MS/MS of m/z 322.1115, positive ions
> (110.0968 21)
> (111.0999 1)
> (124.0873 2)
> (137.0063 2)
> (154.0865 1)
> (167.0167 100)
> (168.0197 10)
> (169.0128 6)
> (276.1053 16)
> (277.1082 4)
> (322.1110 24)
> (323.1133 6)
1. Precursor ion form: [M+H]+
2. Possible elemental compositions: C16H19NO4S (+2.3 ppm), C11H20ClN5O2S (+5.0 ppm), C7H18F3N7S2 (+7.8 ppm), C14H18F3NO2S (+9.9 ppm); 53 CHNOPSFCl formulas within 10 ppm
3. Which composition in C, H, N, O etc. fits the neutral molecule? C16H19NO4S
4. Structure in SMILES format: O=C(O)C1C2CCCC2CN1C(=O)c1cc2c(s1)CCOC2
5. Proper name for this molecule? 2-{4H,6H,7H-thieno[3,2-c]pyran-2-carbonyl}-octahydrocyclopenta[c]pyrrole-1-carboxylic acid
6. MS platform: Bruker timsTOF Pro 2
7. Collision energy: 20 eV
8. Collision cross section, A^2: 174.1
